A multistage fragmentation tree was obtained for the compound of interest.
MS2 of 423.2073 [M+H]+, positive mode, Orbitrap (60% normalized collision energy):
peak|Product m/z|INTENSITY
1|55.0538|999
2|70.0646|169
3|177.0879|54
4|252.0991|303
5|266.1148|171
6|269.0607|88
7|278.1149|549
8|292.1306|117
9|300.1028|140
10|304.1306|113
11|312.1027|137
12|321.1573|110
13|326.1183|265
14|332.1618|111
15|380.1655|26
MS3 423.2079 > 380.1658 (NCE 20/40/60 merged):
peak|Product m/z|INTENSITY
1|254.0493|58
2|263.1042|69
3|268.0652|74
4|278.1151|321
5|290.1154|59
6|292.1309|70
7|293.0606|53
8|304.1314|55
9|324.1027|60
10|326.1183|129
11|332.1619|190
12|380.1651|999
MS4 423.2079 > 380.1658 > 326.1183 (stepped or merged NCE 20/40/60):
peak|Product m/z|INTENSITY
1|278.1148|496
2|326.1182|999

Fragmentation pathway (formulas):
C21H27N8S+ -(C2H5N)-> C19H22N7S+ -(C4H6)-> C15H16N7S+
Formula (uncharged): C21H26N8S. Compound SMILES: CSc1ccccc1Nc1nc(N2CCNCC2)nc2c(NCC3CC3)ncnc12. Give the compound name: KHK-IN-1.
